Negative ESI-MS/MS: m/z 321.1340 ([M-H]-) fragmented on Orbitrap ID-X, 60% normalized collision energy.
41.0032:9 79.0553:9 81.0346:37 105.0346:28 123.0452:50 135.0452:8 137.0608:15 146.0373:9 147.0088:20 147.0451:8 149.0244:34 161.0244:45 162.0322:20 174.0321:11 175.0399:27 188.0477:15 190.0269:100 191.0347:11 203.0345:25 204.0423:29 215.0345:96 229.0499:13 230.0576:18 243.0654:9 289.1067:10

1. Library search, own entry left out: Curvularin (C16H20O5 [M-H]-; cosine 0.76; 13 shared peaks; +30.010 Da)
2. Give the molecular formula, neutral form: C17H22O6
3. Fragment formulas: 289.1067 C16H17O5-; 243.0654 C14H11O4-
4. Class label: Phenylpropanoids and polyketides > Macrolides and analogues
5. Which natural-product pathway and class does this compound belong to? Polyketides / Macrolides / Zearalenones
6. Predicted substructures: lactone; ketone; phenol; methoxy; benzene ring
7. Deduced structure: c1(O)cc(O)c2c(c1)CC(=O)OC(C)CCCC(OC)CC2=O
8. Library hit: 11-beta-methoxycurvularin
